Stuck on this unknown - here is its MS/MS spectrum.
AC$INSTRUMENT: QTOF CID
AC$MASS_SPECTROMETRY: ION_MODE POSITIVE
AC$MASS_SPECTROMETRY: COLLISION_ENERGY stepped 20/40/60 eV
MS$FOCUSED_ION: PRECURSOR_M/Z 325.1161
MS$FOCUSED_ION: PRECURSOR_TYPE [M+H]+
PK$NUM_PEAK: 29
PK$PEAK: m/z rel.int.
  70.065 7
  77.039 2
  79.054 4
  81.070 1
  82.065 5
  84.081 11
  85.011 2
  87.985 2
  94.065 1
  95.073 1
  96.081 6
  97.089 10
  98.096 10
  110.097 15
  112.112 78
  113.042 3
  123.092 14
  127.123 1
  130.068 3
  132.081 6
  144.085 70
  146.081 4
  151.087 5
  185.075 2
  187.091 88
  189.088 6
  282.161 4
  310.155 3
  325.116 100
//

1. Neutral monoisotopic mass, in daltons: 324.1079
2. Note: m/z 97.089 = C6H11N+
3. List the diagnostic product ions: 84.081 = tetrahydropyridinium (piperidine type)
4. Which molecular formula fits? C14H20N4OS2
5. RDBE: 7
6. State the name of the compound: 3-({[5-(2,4-dimethyl-1,3-thiazol-5-yl)-1,3,4-oxadiazol-2-yl]sulfanyl}methyl)-1-methylpiperidine
7. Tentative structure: Cc1nc(C)c(-c2nnc(SCC3CCCN(C)C3)o2)s1
